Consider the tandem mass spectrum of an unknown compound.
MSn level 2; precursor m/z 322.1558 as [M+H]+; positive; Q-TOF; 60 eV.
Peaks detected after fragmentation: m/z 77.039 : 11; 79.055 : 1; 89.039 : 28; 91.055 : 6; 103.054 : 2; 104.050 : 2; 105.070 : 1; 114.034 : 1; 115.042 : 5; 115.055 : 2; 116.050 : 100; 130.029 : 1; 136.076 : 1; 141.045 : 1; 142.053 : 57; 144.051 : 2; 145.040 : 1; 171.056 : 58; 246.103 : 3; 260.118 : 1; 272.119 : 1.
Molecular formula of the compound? C19H19N3O2
Connectivity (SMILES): COc1cc(C)c(NC(=O)c2ccn(-c3ccccc3)n2)cc1C
